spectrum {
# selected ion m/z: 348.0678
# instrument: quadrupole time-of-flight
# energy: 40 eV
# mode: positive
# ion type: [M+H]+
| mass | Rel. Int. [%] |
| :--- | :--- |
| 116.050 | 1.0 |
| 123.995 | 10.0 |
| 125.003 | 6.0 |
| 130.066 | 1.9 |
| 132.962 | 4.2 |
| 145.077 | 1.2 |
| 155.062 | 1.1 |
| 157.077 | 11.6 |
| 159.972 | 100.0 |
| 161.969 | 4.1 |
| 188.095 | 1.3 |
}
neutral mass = 347.0592
precursor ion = C17H16Cl2N3O+
fragments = 159.972 C6H4Cl2N+, 157.077 C10H9N2+, 123.995 C6H3ClN+
formula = C17H15Cl2N3O
rdbe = 11
groups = tertiary amine, nitrile, benzene ring, pyridine, morpholine, aryl chloride
smiles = N#Cc1cccc(C2CN(Cc3cncc(Cl)c3Cl)CCO2)c1
